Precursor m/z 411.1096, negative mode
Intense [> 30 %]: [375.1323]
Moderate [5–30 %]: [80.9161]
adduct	[M+Cl]-
neutral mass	376.1399
formula	C20H19F3N2O2
neutral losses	ClH (hydrogen chloride) to 375.1323
smiles	CCC(=O)N1CCCc2ccc(NC(=O)c3ccccc3C(F)(F)F)cc21
instrument	Orbitrap ID-X
collision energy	NCE 20
